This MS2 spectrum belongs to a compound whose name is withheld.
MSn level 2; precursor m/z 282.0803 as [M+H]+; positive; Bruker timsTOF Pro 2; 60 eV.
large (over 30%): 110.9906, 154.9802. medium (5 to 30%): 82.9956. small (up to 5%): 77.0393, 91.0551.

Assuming [M+H]+, subtracting the adduct gives 282.0803 - 1.0073 = 281.0730 Da for the neutral.
10 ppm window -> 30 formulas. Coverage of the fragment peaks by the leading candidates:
C13H15NO4S +3.0 ppm, 100%
C11H17F2NOS2 +3.8 ppm, 100%
C11H12FN5OS -5.8 ppm, 100%
C8H16ClN5O2S +6.0 ppm, 100%
C10H13F2NO6 +6.9 ppm, 100%
NOTE: C13H15NO4S and C10H13F2NO6 tie on coverage -> reporting C13H15NO4S (+3.0 ppm, RDBE 7)
Consistent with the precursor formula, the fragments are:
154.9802 C6H3O3S+, loss of C7H13NO
110.9906 C5H3OS+, loss of C8H13NO3
82.9956 C4H3S+, loss of C9H13NO4
77.0393 C6H5+, loss of C7H11NO4S
Fragment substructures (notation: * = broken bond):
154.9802 *C(=O)c1ccc(C(=O)O)s1
82.9956 *c1ccc(*)s1
This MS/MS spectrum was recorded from O=C(O)c1ccc(C(=O)N2CCC3(CCOC3)C2)s1, which has the formula C13H15NO4S.
